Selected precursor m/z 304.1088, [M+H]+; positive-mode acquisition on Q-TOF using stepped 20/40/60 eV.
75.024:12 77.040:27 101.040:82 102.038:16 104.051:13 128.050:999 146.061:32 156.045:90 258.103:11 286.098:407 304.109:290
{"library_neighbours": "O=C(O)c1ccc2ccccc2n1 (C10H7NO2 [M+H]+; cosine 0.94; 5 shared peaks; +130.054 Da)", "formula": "C18H13N3O2", "precursor_ion": "C18H14N3O2+", "neutral_losses": "H2O (water) to 286.098", "diagnostic_ions": "77.040 = phenyl", "smiles": "c1cc2ccccc2nc1C(=O)Nc1ccc2c(c1)CC(=O)N2"}
